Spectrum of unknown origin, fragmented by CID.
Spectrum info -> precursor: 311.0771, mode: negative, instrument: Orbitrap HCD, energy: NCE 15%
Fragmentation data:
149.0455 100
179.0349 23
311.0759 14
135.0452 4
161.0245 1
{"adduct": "[M-H]-", "formula": "C14H16O8", "class": "Phenylpropanoids and polyketides > Cinnamic acids and derivatives > Hydroxycinnamic acids and derivatives", "smiles": "CC(O)(C(=O)O)C(O)COC(=O)C=Cc1ccc(O)c(O)c1", "name": "4-[(E)-3-(3,4-dihydroxyphenyl)prop-2-enoyl]oxy-2,3-dihydroxy-2-methylbutanoic acid", "reported_from": "Bidens pilosa"}
